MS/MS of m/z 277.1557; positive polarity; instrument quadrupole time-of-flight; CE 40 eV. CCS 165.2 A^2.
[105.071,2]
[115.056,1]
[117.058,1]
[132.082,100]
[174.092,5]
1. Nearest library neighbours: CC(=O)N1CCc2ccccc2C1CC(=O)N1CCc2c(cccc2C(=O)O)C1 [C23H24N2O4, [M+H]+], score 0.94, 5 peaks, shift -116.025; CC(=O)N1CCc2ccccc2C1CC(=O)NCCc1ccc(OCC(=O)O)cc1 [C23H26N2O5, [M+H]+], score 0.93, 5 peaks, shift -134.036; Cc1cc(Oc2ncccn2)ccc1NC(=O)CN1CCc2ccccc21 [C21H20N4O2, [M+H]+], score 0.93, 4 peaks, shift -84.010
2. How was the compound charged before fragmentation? [M+H]+
3. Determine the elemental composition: C15H20N2O3
4. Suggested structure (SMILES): c1cccc2c1C(CC(=O)NCCO)N(C(C)=O)CC2
